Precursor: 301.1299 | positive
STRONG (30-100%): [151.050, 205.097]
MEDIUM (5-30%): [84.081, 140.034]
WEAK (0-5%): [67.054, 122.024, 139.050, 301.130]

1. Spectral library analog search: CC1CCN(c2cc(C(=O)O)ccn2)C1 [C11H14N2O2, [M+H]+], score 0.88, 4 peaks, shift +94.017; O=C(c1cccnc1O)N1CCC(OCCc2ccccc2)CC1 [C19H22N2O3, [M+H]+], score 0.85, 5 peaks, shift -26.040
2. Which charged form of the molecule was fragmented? [M+H]+
3. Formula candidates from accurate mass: C15H16N4O3 (+1.3 ppm), C8H22ClN6O2P (-1.4 ppm), C12H17FN4O4 (-2.5 ppm), C15H24O2S2 (+2.8 ppm); 18 CHNOPSFCl formulas within 5 ppm
4. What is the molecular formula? C15H16N4O3
5. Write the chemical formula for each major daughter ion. 205.097 C11H13N2O2+; 151.050 C7H7N2O2+; 84.081 C5H10N+
6. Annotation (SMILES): n1ccncc1OC1CCN(C(=O)c2ccc[nH]c2=O)CC1
7. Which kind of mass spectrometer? Orbitrap ID-X
8. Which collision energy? NCE 20
